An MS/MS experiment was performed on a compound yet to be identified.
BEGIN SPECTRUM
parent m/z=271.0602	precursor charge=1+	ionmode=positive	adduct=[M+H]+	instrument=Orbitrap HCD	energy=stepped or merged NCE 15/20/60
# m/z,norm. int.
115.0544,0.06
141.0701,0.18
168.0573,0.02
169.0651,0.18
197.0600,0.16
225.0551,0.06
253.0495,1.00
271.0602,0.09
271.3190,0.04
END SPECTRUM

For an [M+H]+ ion, the uncharged species has mass 271.0602 - 1.0073 = 270.0529 Da.
19 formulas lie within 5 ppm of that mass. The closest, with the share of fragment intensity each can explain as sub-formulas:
C15H10O5 +0.4 ppm, 100%
C7H12ClFN4O4 -0.7 ppm, 99%
C13H12F2O2S +1.2 ppm, 90%
C10H11ClN4O3 +3.5 ppm, 85%
C9H11N4O4P +4.2 ppm, 96%
With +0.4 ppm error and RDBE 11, C15H10O5 fits the fragments better than the alternatives.
Can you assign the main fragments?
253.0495 C15H9O4+, loss of water (H2O)
225.0551 C14H9O3+, loss of CH2O2
197.0600 C13H9O2+, loss of C2H2O3
Everything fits Alternaphenol B, C15H10O5, SMILES Cc1cc(O)c2c(=O)c3c(O)cccc3c(=O)oc2c1.
Chemical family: Benzoxepines
